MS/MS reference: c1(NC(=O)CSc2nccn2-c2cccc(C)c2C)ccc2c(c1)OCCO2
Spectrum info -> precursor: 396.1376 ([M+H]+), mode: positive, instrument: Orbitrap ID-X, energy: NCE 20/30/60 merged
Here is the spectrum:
strong (>30%): 158.0962 245.0743 [C13H13N2OS+] 396.1375 [C21H22N3O3S+]
medium (5-30%): 144.0806 145.0884 203.0638 [C11H11N2S+] 217.0795 [C12H13N2S+]
weak (<5%): 131.0854 143.0728 175.0628 [C10H9NO2+] 184.0995 378.1271 [C21H20N3O2S+]
